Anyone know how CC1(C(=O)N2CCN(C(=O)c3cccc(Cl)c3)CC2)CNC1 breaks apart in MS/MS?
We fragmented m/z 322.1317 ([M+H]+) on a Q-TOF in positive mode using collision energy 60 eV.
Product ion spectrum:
Strong: m/z 111.001 [C6H4Cl+], 138.996 [C7H4ClO+]
Medium: m/z 75.024 [C6H3+]
Weak: m/z 208.053 [C11H11ClNO+], 74.017 [C6H2+]
CCS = 174.0
